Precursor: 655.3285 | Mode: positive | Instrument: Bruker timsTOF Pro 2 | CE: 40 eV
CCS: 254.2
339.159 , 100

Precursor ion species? [2M+Na]+. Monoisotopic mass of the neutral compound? 316.1699. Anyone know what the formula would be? C17H21FN4O.
